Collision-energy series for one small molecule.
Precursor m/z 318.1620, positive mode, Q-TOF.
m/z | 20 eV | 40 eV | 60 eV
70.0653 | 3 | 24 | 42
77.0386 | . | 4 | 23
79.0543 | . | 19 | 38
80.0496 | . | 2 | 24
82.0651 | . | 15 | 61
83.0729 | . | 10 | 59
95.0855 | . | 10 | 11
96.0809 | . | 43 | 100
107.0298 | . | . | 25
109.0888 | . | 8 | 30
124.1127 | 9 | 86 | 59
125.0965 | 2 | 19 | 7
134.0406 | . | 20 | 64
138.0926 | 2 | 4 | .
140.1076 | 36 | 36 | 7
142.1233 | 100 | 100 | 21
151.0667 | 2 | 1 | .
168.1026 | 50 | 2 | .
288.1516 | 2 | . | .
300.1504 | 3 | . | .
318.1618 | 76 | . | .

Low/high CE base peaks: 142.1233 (C8H16NO+) / 96.0809 (C6H10N+).
- Adduct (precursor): [M+H]+
- Fragment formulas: 168.1026 C9H14NO2+; 142.1233 C8H16NO+; 140.1076 C8H14NO+; 134.0406 C8H5FN+; 125.0965 C8H13O+; 124.1127 C8H14N+; 109.0888 C7H11N+; 107.0298 C7H4F+
- Formula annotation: C17H20FN3O2
- Resolved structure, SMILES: N#Cc1ccc(F)c(CNC(=O)N2CCCC2C2CCCO2)c1
